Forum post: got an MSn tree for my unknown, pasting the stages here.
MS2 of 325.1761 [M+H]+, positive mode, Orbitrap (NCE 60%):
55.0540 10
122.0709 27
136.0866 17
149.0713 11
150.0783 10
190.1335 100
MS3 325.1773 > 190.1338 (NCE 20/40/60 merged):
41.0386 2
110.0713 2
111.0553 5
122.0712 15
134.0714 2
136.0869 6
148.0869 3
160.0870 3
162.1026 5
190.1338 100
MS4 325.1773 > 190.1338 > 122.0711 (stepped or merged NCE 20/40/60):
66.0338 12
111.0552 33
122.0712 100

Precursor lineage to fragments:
C17H21N6O+ -(C6H5N3O)-> C11H16N3+ -(C5H8)-> C6H8N3+
Formula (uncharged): C17H20N6O. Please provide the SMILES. Cc1cnc(N2CCC(COc3ccc4nccn4n3)CC2)nc1. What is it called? 2-[4-({imidazo[1,2-b]pyridazin-6-yloxy}methyl)piperidin-1-yl]-5-methylpyrimidine.
